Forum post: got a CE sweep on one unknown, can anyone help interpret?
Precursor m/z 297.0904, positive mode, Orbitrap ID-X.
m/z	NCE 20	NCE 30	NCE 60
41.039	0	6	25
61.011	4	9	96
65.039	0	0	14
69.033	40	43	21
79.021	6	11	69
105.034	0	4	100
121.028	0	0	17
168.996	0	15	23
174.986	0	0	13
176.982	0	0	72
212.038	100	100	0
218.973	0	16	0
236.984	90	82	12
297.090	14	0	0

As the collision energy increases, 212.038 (C9H10NO3S+) gives way to 105.034 (C7H5O+) as the dominant ion.
Which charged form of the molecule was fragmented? [M+H-H2O]+
Product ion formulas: 212.038 C9H10NO3S+, 168.996 C7H5O3S+, 105.034 C7H5O+, 69.033 C4H5O+, 41.039 C3H5+
Write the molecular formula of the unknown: C13H18N2O5S
Structure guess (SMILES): CC(CNC(=O)c1cccc(S(=O)(=O)N(C)C)c1)C(=O)O
